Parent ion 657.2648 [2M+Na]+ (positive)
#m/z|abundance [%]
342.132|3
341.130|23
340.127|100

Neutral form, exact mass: 317.1376. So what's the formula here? C16H19N3O4. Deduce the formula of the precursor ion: C32H38N6NaO8+. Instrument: Bruker timsTOF Pro 2. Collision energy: 20 eV. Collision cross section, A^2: 240.5.
